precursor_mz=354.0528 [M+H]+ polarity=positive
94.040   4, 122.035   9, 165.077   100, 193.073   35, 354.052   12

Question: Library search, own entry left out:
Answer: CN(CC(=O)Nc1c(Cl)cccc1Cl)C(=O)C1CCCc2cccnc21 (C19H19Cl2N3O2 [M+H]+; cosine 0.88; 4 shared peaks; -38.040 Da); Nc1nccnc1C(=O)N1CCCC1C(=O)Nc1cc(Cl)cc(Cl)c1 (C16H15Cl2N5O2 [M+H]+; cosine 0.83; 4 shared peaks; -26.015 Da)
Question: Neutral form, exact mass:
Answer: 353.0446
Question: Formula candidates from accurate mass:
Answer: C14H13Cl2N5O2 (+2.5 ppm), C10H11N9O2S2 (-6.2 ppm), C16H16ClNO4S (-9.4 ppm); 128 CHNOPSFCl formulas within 10 ppm
Question: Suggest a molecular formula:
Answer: C14H13Cl2N5O2
Question: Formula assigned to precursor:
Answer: C14H14Cl2N5O2+
Question: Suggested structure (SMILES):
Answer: CN(CC(=O)Nc1ccc(Cl)c(Cl)c1)C(=O)c1nccnc1N
Question: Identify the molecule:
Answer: 2-[1-(3-aminopyrazin-2-yl)-N-methylformamido]-N-(3,4-dichlorophenyl)acetamide
Question: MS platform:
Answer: Bruker timsTOF Pro 2
Question: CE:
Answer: 20 eV
Question: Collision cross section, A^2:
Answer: 183.8
